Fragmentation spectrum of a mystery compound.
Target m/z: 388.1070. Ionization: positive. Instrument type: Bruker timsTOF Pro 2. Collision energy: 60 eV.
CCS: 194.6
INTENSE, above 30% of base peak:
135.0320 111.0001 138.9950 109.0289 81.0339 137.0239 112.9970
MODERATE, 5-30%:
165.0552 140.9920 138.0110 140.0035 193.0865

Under [M+H]+, neutral M equals 388.1070 - 1.0073 = 387.0997 Da.
146 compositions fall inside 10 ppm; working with C19H18ClN3O4 (+2.9 ppm; RDBE 12).
Annotated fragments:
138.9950 C7H4ClO+, loss of C12H15N3O3
138.0110 C7H5ClN+, loss of C12H14N2O4
111.0001 C6H4Cl+, loss of C13H15N3O4
Substructure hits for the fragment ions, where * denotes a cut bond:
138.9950 *C(=O)c1ccc(Cl)cc1
111.0001 *c1ccc(Cl)cc1
Record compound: 4-chloro-N-[4-(3,4-diethoxyphenyl)-1,2,5-oxadiazol-3-yl]benzamide [C19H18ClN3O4] CCOc1ccc(-c2nonc2NC(=O)c2ccc(Cl)cc2)cc1OCC
